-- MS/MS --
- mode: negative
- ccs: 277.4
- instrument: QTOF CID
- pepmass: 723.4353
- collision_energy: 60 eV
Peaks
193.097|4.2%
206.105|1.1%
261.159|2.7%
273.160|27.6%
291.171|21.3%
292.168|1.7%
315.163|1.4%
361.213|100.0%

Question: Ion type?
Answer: [2M-H]-
Question: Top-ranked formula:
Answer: C20H30N2O4
Question: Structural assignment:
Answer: CC(C)Cc1cc(C(=O)N2CCCC2C2COCCC2(C)O)cc(O)n1
